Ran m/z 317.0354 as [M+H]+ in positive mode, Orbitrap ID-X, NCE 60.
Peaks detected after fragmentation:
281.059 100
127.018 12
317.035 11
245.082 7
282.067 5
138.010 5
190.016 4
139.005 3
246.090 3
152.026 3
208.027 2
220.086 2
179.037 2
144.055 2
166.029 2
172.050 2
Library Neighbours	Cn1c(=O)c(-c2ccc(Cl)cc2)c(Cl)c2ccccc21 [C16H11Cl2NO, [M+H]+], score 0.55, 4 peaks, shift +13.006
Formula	C15H10Cl2N4
Fragments	281.059 C15H10ClN4+, 245.082 C15H9N4+, 127.018 C6H6ClN+
Smiles	c1c(-c2ccnc(Nc3cccc(Cl)c3)n2)ccnc1Cl
